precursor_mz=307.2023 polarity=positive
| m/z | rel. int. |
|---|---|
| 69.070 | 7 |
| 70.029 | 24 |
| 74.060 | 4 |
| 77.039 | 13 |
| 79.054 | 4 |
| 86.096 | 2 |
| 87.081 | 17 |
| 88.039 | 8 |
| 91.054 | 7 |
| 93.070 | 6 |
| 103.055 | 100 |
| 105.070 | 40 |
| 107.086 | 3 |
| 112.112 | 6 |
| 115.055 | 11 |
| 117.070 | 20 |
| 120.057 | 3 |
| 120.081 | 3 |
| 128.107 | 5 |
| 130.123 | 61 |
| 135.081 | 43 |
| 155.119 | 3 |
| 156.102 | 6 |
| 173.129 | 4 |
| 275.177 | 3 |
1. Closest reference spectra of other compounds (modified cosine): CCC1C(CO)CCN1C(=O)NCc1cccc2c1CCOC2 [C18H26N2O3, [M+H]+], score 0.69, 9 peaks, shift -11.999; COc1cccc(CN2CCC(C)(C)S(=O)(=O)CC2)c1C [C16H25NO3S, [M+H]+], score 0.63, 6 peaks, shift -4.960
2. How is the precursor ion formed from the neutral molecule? [M+H]+
3. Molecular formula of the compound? C17H26N2O3
4. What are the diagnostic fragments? 91.054 = benzyl/tropylium; 77.039 = phenyl
5. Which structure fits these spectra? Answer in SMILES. CCC1(C)CN(C(=O)NC(COC)c2ccccc2)CCO1
6. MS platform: Bruker timsTOF Pro 2
7. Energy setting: 40 eV
8. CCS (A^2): 174.9
